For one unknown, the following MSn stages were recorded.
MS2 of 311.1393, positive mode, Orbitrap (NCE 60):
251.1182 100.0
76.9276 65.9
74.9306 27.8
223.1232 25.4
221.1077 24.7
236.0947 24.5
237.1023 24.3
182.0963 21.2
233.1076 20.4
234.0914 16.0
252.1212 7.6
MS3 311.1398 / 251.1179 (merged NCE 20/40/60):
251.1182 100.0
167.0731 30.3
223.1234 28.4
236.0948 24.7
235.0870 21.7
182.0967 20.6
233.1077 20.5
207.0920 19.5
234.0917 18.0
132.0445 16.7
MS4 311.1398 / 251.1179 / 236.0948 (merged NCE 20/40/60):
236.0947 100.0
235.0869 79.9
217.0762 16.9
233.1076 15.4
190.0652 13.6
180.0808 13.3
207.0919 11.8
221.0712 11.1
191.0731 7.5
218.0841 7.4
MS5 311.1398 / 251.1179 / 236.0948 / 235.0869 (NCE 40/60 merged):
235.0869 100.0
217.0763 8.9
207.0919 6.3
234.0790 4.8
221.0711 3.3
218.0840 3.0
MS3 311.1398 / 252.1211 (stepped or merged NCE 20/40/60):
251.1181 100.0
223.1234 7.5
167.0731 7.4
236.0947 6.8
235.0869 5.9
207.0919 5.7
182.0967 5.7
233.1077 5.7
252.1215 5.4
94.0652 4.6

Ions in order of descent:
C18H19N2O3+, minus C2H4O2 gives C16H15N2O+, minus CH3 gives C15H12N2O+, minus H gives C15H11N2O+
ADDUCT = [M+H]+
FORMULA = C18H18N2O3
NAME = Orantinib
SMILES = Cc1[nH]c(C=C2C(=O)Nc3ccccc32)c(C)c1CCC(=O)O
